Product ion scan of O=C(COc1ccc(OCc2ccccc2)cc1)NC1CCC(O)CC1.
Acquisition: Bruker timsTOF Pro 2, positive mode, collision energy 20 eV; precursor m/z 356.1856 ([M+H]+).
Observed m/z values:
above 30% of base peak: 91.0546 [C7H7+], 213.0909 [C14H13O2+], 258.1127 [C15H16NO3+], 356.1858 [C21H26NO4+] | 5-30%: 98.0970 [C6H12N+], 183.0822 [C13H11O+], 200.0837 [C13H12O2+], 338.1715 | below 5%: 241.0881 [C15H13O3+]
Ion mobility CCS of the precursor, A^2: 200.8
